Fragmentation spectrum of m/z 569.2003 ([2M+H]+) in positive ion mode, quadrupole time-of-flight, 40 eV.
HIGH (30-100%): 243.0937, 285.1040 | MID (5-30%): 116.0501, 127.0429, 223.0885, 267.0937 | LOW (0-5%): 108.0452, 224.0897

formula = C16H13FN2O2
groups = amide, nitrile, benzene ring, aryl fluoride
smiles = CC(=O)Nc1ccc(OCc2cccc(C#N)c2)c(F)c1
